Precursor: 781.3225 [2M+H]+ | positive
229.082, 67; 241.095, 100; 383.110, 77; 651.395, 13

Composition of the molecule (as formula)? C23H22N2O4
MS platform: Bruker timsTOF Pro 2
CE: 60 eV
CCS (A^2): 253.1
